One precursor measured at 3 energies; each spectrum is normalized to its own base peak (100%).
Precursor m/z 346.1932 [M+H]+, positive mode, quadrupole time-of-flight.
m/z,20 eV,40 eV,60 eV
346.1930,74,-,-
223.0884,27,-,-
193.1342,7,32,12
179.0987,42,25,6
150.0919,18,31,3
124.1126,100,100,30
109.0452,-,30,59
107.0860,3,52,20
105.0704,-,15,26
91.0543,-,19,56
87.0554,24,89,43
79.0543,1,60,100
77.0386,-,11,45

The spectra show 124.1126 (C8H14N+) as the strongest signal at low energy, with 79.0543 (C6H7+) taking its place at high energy.
{"fragments": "223.0884 C11H12FN2O2+, 179.0987 C10H12FN2+, 150.0919 C9H12NO+, 124.1126 C8H14N+, 109.0452 C7H6F+, 107.0860 C8H11+, 105.0704 C8H9+, 91.0543 C7H7+", "formula": "C19H24FN3O2", "smiles": "O=C(Cc1cccc(F)c1)NCCNC(=O)N1CC2CC=CCC2C1"}
